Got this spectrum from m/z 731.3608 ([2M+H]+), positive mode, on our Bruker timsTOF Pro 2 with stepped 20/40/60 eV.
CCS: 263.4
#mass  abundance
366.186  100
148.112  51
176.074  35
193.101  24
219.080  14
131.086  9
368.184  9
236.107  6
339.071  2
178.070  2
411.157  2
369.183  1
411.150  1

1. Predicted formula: C18H27N3O3S
2. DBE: 7
3. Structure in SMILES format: CS(=O)(=O)N1CCC(CNC(=O)NCC2(c3ccccc3)CC2)CC1
